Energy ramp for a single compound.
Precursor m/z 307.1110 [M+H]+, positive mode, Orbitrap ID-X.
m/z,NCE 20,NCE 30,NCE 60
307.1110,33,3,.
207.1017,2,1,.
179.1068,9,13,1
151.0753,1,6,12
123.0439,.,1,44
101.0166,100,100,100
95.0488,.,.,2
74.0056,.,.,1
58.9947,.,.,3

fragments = 179.1068 C11H15O2+, 151.0753 C9H11O2+, 101.0166 C3H5N2S+
formula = C15H18N2O3S
smiles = CCOc1ccc(CC(=O)Nc2nccs2)cc1OCC
